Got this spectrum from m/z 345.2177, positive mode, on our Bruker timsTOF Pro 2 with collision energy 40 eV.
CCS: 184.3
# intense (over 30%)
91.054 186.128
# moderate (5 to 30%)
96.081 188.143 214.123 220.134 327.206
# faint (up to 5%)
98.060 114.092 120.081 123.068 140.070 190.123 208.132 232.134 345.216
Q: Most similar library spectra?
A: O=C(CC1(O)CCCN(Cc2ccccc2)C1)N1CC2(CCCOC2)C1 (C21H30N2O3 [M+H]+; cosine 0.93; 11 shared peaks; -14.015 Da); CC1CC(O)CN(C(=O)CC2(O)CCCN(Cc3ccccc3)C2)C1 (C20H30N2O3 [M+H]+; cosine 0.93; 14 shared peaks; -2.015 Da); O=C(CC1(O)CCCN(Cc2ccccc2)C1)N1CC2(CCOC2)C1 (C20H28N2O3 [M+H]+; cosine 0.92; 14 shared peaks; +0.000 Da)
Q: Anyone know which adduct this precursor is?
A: [M+H]+
Q: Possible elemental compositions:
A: C20H28N2O3 (+1.3 ppm), C15H28F4N2O2 (+5.0 ppm), C20H28F4 (-6.7 ppm); 27 CHNOPSFCl formulas within 10 ppm
Q: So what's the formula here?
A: C20H28N2O3
Q: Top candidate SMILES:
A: O=C(CC1(O)CCCN(Cc2ccccc2)C1)N1CCOCC12CC2
